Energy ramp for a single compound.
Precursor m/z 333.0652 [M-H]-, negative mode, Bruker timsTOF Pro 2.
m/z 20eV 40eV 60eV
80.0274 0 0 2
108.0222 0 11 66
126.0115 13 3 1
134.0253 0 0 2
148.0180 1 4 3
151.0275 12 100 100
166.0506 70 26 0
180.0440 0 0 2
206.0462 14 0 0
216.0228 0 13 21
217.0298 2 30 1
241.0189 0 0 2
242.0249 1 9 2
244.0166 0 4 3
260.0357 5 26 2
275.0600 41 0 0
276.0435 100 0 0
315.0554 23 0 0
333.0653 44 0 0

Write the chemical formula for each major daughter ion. 315.0554 C16H12ClN2O3-; 276.0435 C14H11ClNO3-; 275.0600 C14H12ClN2O2-; 206.0462 C10H8NO4-; 166.0506 C8H8NO3-; 126.0115 C6H5ClN-. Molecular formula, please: C16H15ClN2O4. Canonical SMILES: COc1cccc(C(N)=O)c1OCC(=O)Nc1cccc(Cl)c1.
